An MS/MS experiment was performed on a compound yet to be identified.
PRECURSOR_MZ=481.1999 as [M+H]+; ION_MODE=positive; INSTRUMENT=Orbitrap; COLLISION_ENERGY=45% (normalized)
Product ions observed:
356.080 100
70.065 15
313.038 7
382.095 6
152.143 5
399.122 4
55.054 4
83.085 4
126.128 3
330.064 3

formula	C26H29ClN4O3
smiles	COC(=O)c1ccc2c(=O)n(-c3ccc(Cl)cc3)c(N3CCN(C4CCCCC4)CC3)nc2c1
